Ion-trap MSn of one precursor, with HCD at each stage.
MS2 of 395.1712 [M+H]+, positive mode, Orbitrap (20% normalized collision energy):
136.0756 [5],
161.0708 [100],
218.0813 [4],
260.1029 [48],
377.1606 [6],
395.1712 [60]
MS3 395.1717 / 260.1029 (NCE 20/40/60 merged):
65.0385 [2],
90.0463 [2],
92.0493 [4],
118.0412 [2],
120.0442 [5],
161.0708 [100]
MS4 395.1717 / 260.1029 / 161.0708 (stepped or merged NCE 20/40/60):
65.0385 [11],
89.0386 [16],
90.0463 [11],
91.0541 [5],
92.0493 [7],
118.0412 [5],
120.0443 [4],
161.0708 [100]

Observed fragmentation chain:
C21H23N4O4+, minus C8H9NO gives C13H14N3O3+, minus C4H5NO2 gives C9H9N2O+
Q: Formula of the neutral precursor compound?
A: C21H22N4O4
Q: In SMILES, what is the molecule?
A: c1coc(-c2cc(CNC(=O)C3CC(=O)N(c4cccc(OC)c4)C3)nn2C)c1
